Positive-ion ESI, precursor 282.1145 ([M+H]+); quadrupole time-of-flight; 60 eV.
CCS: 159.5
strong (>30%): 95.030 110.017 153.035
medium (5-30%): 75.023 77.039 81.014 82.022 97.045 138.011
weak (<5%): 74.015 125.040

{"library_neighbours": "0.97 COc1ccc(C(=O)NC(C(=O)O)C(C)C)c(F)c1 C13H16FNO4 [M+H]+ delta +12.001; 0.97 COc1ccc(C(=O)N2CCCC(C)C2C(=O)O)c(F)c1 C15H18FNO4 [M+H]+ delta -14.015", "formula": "C14H16FNO4", "fragments": "153.035 C8H6FO2+; 110.017 C6H3FO+; 95.030 C6H4F+; 82.022 C5H3F+; 77.039 C6H5+", "groups": "carboxylic acid; amide; methoxy; benzene ring; aryl fluoride", "smiles": "COc1ccc(C(=O)N(CC(=O)O)CC2CC2)c(F)c1"}
